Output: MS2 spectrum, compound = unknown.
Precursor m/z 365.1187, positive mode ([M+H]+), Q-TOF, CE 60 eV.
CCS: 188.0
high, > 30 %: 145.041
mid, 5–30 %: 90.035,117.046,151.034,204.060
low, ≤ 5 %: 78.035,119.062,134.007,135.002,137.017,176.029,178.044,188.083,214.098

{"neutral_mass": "364.1106", "precursor_ion": "C18H17N6OS+", "fragments": "204.060 C10H10N3S+; 178.044 C8H8N3S+; 145.041 C8H5N2O+; 135.002 C6H3N2S+; 119.062 C7H7N2+; 117.046 C7H5N2+", "formula": "C18H16N6OS", "rdbe": "14", "groups": "amide, pyridine, piperazine, thiophene, imidazole, pyrimidine", "smiles": "O=C(c1cnc2ccccn12)N1CCN(c2ncnc3ccsc23)CC1"}
